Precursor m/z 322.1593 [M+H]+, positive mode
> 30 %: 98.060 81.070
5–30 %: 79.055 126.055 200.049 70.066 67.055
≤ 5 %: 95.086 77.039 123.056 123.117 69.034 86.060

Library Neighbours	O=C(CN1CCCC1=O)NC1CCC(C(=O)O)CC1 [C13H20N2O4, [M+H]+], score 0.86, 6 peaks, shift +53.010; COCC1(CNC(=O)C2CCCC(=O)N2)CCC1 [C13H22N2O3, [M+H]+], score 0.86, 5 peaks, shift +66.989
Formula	C16H23N3O2S
Fragments	98.060 C5H8NO+, 81.070 C6H9+, 79.055 C6H7+
Diagnostic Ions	70.066 = pyrrolinium (proline/pyrrolidine immonium)
Smiles	C=CCC1(CSc2nnc(CN3CCCC3=O)o2)CCCC1
Name	1-{[5-({[1-(prop-2-en-1-yl)cyclopentyl]methyl}sulfanyl)-1,3,4-oxadiazol-2-yl]methyl}pyrrolidin-2-one
Instrument	Bruker timsTOF Pro 2
Collision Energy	40 eV
Ccs	182.3
